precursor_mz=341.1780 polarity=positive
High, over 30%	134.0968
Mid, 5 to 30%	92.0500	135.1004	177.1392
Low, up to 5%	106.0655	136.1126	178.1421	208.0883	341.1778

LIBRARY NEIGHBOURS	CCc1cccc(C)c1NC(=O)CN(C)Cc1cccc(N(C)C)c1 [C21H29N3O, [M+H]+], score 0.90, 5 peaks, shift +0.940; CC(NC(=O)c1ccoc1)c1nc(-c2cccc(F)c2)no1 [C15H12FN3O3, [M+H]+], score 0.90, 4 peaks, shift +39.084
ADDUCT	[M+H]+
NEUTRAL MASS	340.1699
FORMULA	C19H21FN4O
FRAGMENTS	177.1392 C11H17N2+, 136.1126 C9H14N+, 134.0968 C9H12N+, 92.0500 C6H6N+
SMILES	CC(C)C(c1cccnc1)N(C)Cc1nc(-c2ccc(F)cc2)no1
INSTRUMENT	Bruker timsTOF Pro 2
COLLISION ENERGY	20 eV
CCS	177.5
